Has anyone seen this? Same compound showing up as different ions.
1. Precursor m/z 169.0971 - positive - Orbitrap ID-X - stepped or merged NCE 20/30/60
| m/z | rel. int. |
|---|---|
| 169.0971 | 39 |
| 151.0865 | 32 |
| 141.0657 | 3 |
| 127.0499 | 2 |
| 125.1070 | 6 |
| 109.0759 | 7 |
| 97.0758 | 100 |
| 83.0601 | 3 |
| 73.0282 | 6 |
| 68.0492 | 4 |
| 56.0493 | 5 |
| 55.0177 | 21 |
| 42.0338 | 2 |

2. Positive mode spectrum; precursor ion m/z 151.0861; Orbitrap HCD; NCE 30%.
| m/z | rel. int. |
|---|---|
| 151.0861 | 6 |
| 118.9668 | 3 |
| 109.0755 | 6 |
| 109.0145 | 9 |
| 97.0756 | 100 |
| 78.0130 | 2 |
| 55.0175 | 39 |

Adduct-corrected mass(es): 168.0898 from 169.0971 as [M+H]+; 168.0894 from 151.0861 as [M+H-H2O]+.
Question: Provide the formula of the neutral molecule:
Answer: C8H12N2O2
Question: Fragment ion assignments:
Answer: from the [M+H-H2O]+ precursor, 109.0755 C6H9N2+, 97.0756 C5H9N2+, 55.0175 C3H3O+
Question: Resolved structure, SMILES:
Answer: Cc1cc(C)n(CCC(=O)O)n1
